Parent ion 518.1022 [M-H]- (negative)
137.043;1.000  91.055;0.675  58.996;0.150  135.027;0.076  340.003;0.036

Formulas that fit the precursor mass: C29H26ClNO2S2 (+0.2 ppm), C20H32Cl2FNO5S2 (+2.3 ppm), C19H27ClN5O6PS (-2.6 ppm), C27H14F5N5O (-4.6 ppm); 260 CHNOPSFCl formulas within 5 ppm
Determine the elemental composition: C29H26ClNO2S2
List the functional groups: carboxylic acid, thioether, benzene ring, pyridine, aryl chloride
Structure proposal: O=C(O)CCSC(SCCc1ccccc1)c1ccc(C=Cc2ccnc3cc(Cl)ccc23)cc1
Instrument: Orbitrap ID-X
Which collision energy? NCE 60
